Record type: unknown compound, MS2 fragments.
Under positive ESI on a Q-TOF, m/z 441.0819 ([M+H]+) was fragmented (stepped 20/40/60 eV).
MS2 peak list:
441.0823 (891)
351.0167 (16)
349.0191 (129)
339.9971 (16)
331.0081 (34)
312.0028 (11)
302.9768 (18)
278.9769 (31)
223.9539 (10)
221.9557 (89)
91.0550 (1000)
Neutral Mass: 440.0736
Precursor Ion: C22H22BrN2O3+
Fragments: 349.0191 C15H14BrN2O3+; 331.0081 C15H12BrN2O2+; 278.9769 C11H8BrN2O2+; 221.9557 C9H5BrNO+; 91.0550 C7H7+
Neutral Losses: C7H8 (toluene) to 349.0191
Diagnostic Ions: 91.0550 = benzyl/tropylium
Formula: C22H21BrN2O3
Rdbe: 13
Groups: amide; benzene ring; pyridine; aryl bromide
Smiles: O=C(c1cc(=O)c2cc(Br)ccc2[nH]1)N(Cc1ccccc1)CC1CCCO1
